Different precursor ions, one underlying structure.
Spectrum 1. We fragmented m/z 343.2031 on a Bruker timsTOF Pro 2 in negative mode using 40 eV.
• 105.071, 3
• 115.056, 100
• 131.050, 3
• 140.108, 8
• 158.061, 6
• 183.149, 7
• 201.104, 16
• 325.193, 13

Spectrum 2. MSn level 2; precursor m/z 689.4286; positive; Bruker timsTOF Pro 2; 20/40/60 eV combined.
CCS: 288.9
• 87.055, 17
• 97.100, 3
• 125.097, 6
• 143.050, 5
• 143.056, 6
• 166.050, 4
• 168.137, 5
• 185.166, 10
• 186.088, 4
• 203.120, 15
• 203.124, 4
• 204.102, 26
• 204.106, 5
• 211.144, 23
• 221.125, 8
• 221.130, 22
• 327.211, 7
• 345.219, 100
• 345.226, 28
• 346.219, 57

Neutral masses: 344.2104 from 343.2031 as [M-H]-; 344.2107 from 689.4286 as [2M+H]+.
Q: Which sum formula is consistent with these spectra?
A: C20H28N2O3
Q: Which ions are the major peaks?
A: from the [M-H]- precursor, 325.193 C20H25N2O2-, 201.104 C12H13N2O-, 183.149 C10H19N2O-, 140.108 C8H14NO-, 115.056 C9H7-
Q: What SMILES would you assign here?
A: O=C(CC1CCCCC1)NCCNC(=O)C1(O)Cc2ccccc2C1
Q: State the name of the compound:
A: 2-cyclohexyl-N-{2-[(2-hydroxy-2,3-dihydro-1H-inden-2-yl)formamido]ethyl}acetamide
